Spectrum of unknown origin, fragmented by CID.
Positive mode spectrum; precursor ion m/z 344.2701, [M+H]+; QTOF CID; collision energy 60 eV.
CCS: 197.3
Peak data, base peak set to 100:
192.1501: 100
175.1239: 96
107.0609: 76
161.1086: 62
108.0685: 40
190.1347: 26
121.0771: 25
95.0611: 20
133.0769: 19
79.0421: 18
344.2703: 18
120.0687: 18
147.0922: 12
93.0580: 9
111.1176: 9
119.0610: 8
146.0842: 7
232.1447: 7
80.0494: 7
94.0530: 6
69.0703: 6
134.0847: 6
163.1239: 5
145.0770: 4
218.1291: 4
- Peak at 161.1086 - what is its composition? C10H13N2+
- So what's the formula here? C21H33N3O
- Note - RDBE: 7
- Name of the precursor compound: 2-(2,2-dimethylcyclohexyl)-N-{[1-(pyridin-4-yl)piperidin-4-yl]methyl}acetamide
- Give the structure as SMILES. CC1(C)CCCCC1CC(=O)NCC1CCN(c2ccncc2)CC1
